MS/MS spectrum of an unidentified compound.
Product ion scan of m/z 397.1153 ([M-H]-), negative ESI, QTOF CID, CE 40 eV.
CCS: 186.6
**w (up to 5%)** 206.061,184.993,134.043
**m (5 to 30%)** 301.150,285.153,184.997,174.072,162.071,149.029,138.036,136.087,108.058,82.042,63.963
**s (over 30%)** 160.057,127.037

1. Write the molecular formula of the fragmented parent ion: C17H19F2N4O3S-
2. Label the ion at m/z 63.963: O2S-
3. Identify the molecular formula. C17H20F2N4O3S
4. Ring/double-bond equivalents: 9
5. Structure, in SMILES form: CCn1nccc1N1CCCC(NS(=O)(=O)Cc2c(F)cccc2F)C1=O
